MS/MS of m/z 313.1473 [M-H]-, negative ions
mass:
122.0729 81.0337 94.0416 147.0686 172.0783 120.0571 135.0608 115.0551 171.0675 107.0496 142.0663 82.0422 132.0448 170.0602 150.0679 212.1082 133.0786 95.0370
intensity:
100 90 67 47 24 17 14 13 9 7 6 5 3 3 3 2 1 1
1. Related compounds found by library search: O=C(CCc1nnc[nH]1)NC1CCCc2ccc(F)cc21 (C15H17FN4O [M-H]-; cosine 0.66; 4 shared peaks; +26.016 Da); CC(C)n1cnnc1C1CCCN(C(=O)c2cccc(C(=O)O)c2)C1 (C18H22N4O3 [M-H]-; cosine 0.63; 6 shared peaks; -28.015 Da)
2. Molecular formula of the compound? C17H19FN4O
3. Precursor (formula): C17H18FN4O-
4. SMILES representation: O=C(NCc1ccc(C2CC2)cc1F)C1CCc2nncn2C1
5. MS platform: Bruker timsTOF Pro 2
6. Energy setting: 40 eV
7. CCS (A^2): 183.8
